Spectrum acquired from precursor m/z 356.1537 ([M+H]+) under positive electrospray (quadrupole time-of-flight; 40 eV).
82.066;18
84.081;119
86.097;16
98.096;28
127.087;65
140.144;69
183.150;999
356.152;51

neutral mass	355.1463
candidate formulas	C17H23ClFN3O2 (+0.4 ppm), C16H28Cl2FNO2 (-4.8 ppm), C10H17F4N9O (-7.9 ppm), C13H19ClFN9 (+8.0 ppm), C14H27Cl2N3O3 (+9.8 ppm); 55 CHNOPSFCl formulas within 10 ppm
formula	C17H23ClFN3O2
smiles	CCCCN1CCC(NC(=O)C(=O)Nc2ccc(Cl)cc2F)CC1
